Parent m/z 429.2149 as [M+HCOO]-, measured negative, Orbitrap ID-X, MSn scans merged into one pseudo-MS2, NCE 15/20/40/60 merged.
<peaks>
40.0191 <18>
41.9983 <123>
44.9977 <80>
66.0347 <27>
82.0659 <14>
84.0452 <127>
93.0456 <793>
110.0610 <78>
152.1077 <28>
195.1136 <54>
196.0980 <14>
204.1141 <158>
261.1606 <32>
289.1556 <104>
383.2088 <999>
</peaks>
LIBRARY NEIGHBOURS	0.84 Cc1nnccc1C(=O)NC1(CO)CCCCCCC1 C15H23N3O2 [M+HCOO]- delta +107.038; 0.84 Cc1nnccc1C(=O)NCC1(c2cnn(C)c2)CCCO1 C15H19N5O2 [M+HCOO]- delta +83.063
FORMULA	C21H28N4O3
PRECURSOR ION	C22H29N4O5-
FRAGMENTS	383.2088 C21H27N4O3-, 204.1141 C11H14N3O-, 93.0456 C5H5N2-, 84.0452 C4H6NO-, 41.9983 CNO-
NEUTRAL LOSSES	CH2O2 (formic acid from the adduct) to 383.2088
DIAGNOSTIC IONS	41.9983 = cyanate
SMILES	O=C(Nc1ccccn1)C1CCN(C(=O)C2CCN(C(=O)C3CC3)CC2)CC1
